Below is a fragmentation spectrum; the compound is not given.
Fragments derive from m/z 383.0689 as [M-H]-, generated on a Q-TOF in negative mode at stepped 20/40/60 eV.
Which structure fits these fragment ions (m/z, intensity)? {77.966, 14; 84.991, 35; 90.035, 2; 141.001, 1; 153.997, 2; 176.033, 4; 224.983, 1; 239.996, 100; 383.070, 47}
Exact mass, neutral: 384.0755
Give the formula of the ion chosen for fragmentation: C17H14F3N2O3S-
Interpreted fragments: 239.996 C7H5F3NO3S-, 84.991 CF3O-, 77.966 NO2S-
What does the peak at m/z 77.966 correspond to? NO2S-
What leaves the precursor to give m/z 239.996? C10H9N
Give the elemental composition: C17H15F3N2O3S
From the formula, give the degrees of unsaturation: 10
What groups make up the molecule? sulfonamide; benzene ring; indole; trifluoromethyl
Structure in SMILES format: O=S(=O)(NCCc1c[nH]c2ccccc12)c1ccccc1OC(F)(F)F
